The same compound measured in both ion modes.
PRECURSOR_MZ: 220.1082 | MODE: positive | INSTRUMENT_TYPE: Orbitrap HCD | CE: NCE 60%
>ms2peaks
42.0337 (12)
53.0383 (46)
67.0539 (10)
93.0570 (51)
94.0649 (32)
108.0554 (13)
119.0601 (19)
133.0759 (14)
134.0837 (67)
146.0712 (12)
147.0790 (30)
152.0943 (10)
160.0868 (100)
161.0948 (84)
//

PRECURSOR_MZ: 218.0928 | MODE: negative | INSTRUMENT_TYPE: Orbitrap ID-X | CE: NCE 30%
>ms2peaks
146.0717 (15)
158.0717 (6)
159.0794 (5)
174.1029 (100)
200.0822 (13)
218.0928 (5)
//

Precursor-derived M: 219.1009 from 220.1082 as [M+H]+, 219.1001 from 218.0928 as [M-H]-.
Question: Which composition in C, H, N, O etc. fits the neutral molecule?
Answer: C11H13N3O2
Question: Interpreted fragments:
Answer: from the [M+H]+ precursor, 161.0948 C9H11N3+, 160.0868 C9H10N3+, 147.0790 C8H9N3+, 146.0712 C8H8N3+
Question: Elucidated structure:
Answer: Cc1nc2ccnn2c(C)c1CCC(=O)O
